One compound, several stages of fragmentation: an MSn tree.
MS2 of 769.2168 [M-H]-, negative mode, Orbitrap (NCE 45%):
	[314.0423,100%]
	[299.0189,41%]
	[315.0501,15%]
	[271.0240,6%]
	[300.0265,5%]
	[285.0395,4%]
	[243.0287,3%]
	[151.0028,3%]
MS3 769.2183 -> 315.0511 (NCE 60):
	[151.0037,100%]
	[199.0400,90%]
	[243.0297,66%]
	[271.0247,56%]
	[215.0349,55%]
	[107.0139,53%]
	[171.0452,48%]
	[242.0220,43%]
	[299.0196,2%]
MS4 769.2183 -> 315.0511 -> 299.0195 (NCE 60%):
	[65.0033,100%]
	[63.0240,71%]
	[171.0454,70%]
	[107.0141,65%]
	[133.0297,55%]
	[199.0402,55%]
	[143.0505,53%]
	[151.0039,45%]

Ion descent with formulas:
C34H41O20- -(C18H30O13)-> C16H11O7- -(CH4)-> C15H7O7-
1. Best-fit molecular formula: C34H42O20
2. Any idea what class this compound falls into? Flavonoid glycosides
3. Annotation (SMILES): O(C)c1cc(-c2oc3cc(O)cc(O)c3c(=O)c2OC2OC(COC3OC(C)C(O)C(O)C3O)C(O)C(O)C2OC2OC(C)C(O)C(O)C2O)ccc1O
4. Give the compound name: Typhaneoside
5. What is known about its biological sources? Calendula officinalis
